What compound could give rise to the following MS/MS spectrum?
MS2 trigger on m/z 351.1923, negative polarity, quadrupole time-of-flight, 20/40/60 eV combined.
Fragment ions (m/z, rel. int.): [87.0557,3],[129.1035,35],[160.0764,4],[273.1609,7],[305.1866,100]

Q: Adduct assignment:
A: [M+HCOO]-
Q: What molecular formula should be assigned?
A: C17H26N2O3
Q: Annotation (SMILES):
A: COc1ccccc1C(C)CC(=O)NC(C)C(=O)NC(C)C
